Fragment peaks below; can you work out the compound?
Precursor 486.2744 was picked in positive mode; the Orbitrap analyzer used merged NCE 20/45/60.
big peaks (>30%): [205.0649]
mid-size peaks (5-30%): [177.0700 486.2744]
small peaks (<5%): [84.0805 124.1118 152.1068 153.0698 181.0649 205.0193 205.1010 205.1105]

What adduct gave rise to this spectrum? [M+H]+
Formula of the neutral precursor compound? C30H35N3O3
Predicted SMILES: O=C(c1c2ccccc2cc2ccccc12)N1CCC(N2CCCC(C(=O)N3CCOCC3)C2)CC1
